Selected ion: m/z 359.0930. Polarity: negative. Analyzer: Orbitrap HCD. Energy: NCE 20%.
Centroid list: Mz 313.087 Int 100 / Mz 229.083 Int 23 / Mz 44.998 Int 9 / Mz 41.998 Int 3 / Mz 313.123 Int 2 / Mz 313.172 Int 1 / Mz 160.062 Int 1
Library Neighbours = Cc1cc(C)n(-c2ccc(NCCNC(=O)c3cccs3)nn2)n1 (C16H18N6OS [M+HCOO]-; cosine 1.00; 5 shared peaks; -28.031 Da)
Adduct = [M+HCOO]-
Candidate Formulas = C14H14N6OS (-0.6 ppm), C15H20Cl2N2O (-1.5 ppm), C10H16F6O4 (-1.5 ppm); 31 CHNOPSFCl formulas within 5 ppm
Formula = C14H14N6OS
Diagnostic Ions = 41.998 = cyanate
Smiles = O=C(NCCNc1ccc(-n2cccn2)nn1)c1cccs1
